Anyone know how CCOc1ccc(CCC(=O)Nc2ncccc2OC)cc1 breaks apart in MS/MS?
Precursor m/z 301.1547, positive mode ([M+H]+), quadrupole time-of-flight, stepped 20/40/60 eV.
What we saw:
{"mz_values": [77.039, 82.053, 107.050, 110.048, 125.072, 135.081, 283.144, 301.155], "intensity_values": [6, 8, 47, 64, 100, 14, 5, 77], "label": ["C6H5+", "C4H6N2+", "C7H7O+", "C5H6N2O+", "C6H9N2O+", "C9H11O+", "C17H19N2O2+", "C17H21N2O3+"]}
